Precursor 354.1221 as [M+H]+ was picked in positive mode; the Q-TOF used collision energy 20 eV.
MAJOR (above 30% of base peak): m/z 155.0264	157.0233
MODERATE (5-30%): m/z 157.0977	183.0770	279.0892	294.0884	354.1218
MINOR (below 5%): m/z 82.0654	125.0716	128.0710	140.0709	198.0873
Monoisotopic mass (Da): 353.1142
Ion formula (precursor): C16H21ClN3O4+
Major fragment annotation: 294.0884 C15H17ClNO3+; 279.0892 C14H16ClN2O2+; 183.0770 C8H11N2O3+; 157.0977 C7H13N2O2+; 155.0264 C8H8ClO+
Formula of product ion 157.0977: C7H13N2O2+
If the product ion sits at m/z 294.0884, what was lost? CH4N2O
Formula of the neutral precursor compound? C16H20ClN3O4
Calculate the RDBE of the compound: 8
Does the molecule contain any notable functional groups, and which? lactam, methoxy, urea, benzene ring, piperidine, aryl chloride
Which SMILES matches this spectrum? Clc1ccc(OC)c(CNC(=O)N2CCC3(CC2)NC(=O)CO3)c1
